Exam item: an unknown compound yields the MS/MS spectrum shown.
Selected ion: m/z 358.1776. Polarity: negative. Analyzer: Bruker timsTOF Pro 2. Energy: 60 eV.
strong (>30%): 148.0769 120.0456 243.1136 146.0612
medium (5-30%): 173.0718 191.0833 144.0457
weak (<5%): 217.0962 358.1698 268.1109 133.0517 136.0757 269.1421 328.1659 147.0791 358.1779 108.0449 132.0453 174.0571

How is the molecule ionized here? [M-H]-. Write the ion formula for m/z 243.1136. C14H15N2O2-. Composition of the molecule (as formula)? C19H25N3O4. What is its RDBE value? 9. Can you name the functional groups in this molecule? amide, lactam, pyridine. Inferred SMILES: O=C1CCC(NC(=O)c2cc3c([nH]c2=O)CCCC3)C(C2CCCO2)N1. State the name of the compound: 2-oxo-N-[6-oxo-2-(oxolan-2-yl)piperidin-3-yl]-1,2,5,6,7,8-hexahydroquinoline-3-carboxamide.
